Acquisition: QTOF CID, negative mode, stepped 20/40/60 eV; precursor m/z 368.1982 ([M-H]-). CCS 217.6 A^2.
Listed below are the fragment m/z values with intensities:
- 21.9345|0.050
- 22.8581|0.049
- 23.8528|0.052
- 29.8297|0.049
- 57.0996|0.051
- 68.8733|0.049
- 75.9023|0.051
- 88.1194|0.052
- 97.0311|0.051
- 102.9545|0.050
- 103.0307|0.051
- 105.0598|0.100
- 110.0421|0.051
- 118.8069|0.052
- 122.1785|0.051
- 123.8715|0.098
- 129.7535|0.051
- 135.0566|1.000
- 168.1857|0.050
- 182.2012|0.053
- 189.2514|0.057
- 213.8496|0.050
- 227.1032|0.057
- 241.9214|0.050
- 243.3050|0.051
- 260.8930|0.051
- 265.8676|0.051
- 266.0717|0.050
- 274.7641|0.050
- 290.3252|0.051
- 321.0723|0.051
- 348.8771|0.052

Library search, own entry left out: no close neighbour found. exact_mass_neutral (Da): 369.2052. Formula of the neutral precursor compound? C21H27N3O3. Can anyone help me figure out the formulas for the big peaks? 135.0566 C7H7N2O-, 105.0598 C7H7N-, 97.0311 C5H5O2-. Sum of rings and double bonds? 10. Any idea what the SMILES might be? Cn1cc(C(=O)N2CCOC(c3cccc(O)c3)C2)c(C2CCCCC2)n1.
